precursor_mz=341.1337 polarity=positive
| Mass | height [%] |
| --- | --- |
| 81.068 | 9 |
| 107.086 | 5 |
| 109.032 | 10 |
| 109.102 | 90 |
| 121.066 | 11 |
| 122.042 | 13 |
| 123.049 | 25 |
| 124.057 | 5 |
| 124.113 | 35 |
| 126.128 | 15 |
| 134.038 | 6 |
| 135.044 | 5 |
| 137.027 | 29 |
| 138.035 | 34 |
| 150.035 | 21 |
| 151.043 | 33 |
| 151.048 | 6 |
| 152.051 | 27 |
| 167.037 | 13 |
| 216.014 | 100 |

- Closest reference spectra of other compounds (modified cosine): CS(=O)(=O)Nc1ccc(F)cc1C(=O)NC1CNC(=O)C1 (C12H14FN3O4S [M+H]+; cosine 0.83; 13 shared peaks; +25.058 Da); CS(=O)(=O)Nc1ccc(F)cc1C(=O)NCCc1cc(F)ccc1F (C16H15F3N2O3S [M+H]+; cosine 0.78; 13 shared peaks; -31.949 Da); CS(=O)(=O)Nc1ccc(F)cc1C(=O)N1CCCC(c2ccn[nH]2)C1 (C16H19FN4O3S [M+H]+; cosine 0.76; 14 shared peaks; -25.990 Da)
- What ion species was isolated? [M+H-CH3OH]+
- Formulas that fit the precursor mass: C18H29O4PS (+0.6 ppm), C17H25FN2O4S (+2.0 ppm), C15H22F2N6OS (-4.7 ppm), C18H26FO5P (+6.6 ppm), C13H18F6N6 (+7.9 ppm); 95 CHNOPSFCl formulas within 10 ppm
- Which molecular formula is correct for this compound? C17H25FN2O4S
- Determine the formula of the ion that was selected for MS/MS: C16H22FN2O3S+
- Peak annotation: 216.014 C8H7FNO3S+; 152.051 C8H7FNO+; 138.035 C7H5FNO+; 124.113 C8H14N+; 109.102 C8H13+
- Notes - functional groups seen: amide, methoxy, aniline nitrogen, sulfonamide, benzene ring, aryl fluoride
- Give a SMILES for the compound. COC1(CNC(=O)c2cc(F)ccc2NS(C)(=O)=O)CCC(C)CC1
- Instrument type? Bruker timsTOF Pro 2
- Collision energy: 40 eV
- Collision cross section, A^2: 182.1
